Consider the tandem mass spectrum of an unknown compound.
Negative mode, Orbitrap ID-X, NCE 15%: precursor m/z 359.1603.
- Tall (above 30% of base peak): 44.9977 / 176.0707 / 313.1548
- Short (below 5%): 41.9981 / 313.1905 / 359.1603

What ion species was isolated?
[M+HCOO]-
What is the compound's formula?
C18H22N2O3
Annotated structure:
CCOc1ccc(NC(=O)NCC(C)(O)c2ccccc2)cc1
Structure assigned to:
1-(4-ethoxyphenyl)-3-(2-hydroxy-2-phenylpropyl)urea
